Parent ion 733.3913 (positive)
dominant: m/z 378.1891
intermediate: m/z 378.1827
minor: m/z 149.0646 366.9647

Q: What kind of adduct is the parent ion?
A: [2M+Na]+
Q: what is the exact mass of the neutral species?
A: 355.2008
Q: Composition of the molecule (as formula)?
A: C19H25N5O2
Q: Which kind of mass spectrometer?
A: Bruker timsTOF Pro 2
Q: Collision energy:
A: 60 eV
Q: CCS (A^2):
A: 261.2
